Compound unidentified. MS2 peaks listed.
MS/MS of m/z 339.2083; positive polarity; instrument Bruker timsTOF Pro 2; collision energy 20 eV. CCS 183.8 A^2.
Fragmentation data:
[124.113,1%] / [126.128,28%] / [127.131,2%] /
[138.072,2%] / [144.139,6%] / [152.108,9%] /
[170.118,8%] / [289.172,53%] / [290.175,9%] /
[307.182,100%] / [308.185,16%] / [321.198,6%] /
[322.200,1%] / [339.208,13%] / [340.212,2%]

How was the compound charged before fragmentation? [M+H]+. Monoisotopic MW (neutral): 338.2006. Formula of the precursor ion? C18H28FN2O3+. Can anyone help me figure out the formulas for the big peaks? 307.182 C17H24FN2O2+, 289.172 C17H22FN2O+, 126.128 C8H16N+. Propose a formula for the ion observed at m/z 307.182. C17H24FN2O2+. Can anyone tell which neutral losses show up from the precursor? CH4O (methanol) to 307.182. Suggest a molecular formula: C18H27FN2O3. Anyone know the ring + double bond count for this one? 6. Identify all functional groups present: methoxy; urea; benzene ring; morpholine; aryl fluoride. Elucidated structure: COC(CNC(=O)N1CC(C)(C)OC(C)(C)C1)c1ccc(F)cc1.
